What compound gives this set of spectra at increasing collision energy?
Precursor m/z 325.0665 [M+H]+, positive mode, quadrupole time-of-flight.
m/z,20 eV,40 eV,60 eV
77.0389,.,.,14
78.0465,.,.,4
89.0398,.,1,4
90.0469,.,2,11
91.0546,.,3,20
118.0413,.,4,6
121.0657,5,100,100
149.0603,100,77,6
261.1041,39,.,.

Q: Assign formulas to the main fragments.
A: 91.0546 C7H7+; 90.0469 C7H6+; 77.0389 C6H5+
Q: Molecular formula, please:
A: C14H13FN2O4S
Q: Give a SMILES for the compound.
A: COC(=O)c1ccc(CS(=O)(=O)Nc2ncccc2F)cc1
